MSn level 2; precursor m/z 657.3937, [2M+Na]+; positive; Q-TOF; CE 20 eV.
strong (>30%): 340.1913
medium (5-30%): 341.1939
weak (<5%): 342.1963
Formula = C17H24FN5
Fragments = 340.1913 C17H24FN5Na+
